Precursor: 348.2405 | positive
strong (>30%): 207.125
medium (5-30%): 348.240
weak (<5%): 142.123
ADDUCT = [M+H]+
CANDIDATE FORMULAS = C17H34ClN3O2 (-2.1 ppm), C18H29N5O2 (+3.2 ppm), C13H30ClN9 (+5.6 ppm), C17H33NO6 (+7.0 ppm); 12 CHNOPSFCl formulas within 10 ppm
FORMULA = C18H29N5O2
SMILES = O=C(NCCc1nnc2n1CCCCC2)N1CCC2(CCCOC2)C1
INSTRUMENT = Bruker timsTOF Pro 2
COLLISION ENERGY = 20 eV
CCS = 192.6
